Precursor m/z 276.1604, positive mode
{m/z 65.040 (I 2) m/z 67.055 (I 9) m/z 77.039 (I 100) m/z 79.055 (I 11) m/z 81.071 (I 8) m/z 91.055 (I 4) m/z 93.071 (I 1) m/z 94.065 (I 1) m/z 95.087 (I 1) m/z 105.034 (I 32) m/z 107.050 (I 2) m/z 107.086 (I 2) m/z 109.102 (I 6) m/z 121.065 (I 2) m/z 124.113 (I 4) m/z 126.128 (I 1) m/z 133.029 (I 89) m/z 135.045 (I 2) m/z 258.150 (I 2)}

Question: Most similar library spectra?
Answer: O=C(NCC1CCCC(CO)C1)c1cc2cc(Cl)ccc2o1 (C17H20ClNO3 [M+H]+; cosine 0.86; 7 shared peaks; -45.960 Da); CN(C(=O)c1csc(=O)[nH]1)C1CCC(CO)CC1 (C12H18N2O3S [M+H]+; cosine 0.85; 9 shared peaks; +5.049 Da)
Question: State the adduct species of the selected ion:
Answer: [M+H]+
Question: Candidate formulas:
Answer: C16H21NO3 (+3.6 ppm), C14H18FN5 (-5.5 ppm), C13H25NO3S (-8.7 ppm), C9H18FN7O2 (+9.2 ppm), C11H19F2N5O (-9.6 ppm); 11 CHNOPSFCl formulas within 10 ppm
Question: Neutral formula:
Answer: C16H21NO3
Question: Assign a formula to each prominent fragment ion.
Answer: 133.029 C8H5O2+; 105.034 C7H5O+; 77.039 C6H5+
Question: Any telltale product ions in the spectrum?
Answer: 105.034 = benzoyl, 91.055 = benzyl/tropylium, 77.039 = phenyl
Question: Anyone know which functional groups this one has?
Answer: amide; phenol; alcohol; benzene ring; piperidine
Question: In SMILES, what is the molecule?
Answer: c1(O)ccc(C(=O)N2CC3CCCC(C3)C2)cc1CO
Question: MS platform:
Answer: Bruker timsTOF Pro 2
Question: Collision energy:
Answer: 60 eV
